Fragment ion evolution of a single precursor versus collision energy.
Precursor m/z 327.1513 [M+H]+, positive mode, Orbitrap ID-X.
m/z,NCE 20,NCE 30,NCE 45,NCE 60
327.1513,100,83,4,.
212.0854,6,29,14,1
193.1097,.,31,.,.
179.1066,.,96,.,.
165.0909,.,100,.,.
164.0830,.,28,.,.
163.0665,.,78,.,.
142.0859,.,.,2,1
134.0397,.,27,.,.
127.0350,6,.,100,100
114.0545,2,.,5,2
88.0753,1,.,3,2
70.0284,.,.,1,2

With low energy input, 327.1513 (C16H21F2N2O3+) is the prominent product ion; with high energy input, 127.0350 (C7H5F2+) is.
What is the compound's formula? C16H20F2N2O3
Which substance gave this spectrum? 4-[(3,4-difluorophenyl)methyl]-2-(morpholine-4-carbonyl)morpholine
Please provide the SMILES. O=C(C1CN(Cc2ccc(F)c(F)c2)CCO1)N1CCOCC1
